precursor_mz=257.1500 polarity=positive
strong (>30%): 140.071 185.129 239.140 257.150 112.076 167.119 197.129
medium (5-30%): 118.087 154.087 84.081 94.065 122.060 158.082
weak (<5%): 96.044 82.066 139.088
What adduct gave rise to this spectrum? [M+H]+. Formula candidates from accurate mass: C12H20N2O4 (+1.6 ppm), C15H19F3 (-4.5 ppm), C10H17FN6O (-8.1 ppm); 11 CHNOPSFCl formulas within 10 ppm. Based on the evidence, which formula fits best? C12H20N2O4. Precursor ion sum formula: C12H21N2O4+. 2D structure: CCN(CCC(=O)O)C(=O)C1CCN(C)C(=O)C1. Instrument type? Bruker timsTOF Pro 2. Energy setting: stepped 20/40/60 eV. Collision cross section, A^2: 149.8.
